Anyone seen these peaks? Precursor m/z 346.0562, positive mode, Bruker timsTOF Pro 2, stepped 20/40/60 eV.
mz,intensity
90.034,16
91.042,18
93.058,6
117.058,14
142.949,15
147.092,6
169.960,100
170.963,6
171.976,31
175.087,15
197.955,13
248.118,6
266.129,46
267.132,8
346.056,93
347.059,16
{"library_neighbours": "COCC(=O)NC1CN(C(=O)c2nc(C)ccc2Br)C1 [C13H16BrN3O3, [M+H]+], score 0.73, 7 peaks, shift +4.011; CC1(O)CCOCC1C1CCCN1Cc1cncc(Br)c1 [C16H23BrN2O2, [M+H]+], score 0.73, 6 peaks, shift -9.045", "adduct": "[M+H]+", "neutral_mass": "345.0477", "formula": "C16H16BrN3O", "neutral_losses": "BrH (hydrogen bromide) to 266.129", "smiles": "C1CC1c1c(C)ccnc1NC(=O)c1nc(C)ccc1Br"}
